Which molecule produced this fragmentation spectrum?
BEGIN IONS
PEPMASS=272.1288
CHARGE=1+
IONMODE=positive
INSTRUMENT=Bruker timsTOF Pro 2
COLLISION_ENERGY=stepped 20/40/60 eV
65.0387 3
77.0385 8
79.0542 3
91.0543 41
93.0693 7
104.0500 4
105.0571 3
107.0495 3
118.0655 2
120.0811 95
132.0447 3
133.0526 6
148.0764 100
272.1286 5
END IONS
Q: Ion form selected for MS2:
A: [M+H]+
Q: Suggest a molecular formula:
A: C16H17NO3
Q: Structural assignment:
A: COc1ccc(OC(=O)N(C)c2ccc(C)cc2)cc1
Q: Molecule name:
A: 4-methoxyphenyl N-methyl-N-(4-methylphenyl)carbamate
